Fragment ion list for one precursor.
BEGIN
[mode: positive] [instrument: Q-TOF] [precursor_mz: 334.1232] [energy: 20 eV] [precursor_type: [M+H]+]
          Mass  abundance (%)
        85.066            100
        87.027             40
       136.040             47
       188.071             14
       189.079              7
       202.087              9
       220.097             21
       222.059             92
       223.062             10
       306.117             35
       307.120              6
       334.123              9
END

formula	C16H19N3O3S
smiles	c1(C(=O)Nc2cccc(OCC3CCCO3)c2)snnc1CC
name	4-ethyl-N-{3-[(oxolan-2-yl)methoxy]phenyl}-1,2,3-thiadiazole-5-carboxamide
